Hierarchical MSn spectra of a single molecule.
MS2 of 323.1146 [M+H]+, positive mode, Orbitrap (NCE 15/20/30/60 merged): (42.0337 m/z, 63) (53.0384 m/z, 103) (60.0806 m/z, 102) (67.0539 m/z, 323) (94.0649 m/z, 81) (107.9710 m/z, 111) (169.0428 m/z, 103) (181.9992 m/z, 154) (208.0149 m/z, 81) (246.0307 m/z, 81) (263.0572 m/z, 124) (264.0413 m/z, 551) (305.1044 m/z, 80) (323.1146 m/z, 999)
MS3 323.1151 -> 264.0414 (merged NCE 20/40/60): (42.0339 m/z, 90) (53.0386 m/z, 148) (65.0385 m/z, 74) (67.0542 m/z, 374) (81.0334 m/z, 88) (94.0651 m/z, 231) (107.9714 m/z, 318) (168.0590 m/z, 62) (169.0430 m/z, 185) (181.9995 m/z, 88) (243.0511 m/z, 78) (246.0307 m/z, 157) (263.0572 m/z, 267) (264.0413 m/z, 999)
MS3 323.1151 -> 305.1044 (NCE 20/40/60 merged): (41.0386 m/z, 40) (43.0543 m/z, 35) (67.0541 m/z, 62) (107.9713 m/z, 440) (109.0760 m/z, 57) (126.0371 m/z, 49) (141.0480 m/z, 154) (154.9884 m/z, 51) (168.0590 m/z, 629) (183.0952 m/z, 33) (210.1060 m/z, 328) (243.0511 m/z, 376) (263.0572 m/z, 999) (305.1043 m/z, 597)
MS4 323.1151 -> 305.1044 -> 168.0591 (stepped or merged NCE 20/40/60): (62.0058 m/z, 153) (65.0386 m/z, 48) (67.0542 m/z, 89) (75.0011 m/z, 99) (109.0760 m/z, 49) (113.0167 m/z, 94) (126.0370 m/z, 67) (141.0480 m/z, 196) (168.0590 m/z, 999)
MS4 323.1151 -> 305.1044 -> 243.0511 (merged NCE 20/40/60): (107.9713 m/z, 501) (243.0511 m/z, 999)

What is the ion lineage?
C12H18F3N4OS+ -(C3H9N)-> C9H9F3N3OS+
C12H18F3N4OS+ -(H2O)-> C12H16F3N4S+ -(C5H6F3N)-> C7H10N3S+
C12H18F3N4OS+ -(H2O)-> C12H16F3N4S+ -(C3H7F)-> C9H9F2N4S+
Molecular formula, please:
C12H17F3N4OS
Structure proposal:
CCCNC(=O)C1CCCN(c2nc(C(F)(F)F)ns2)C1
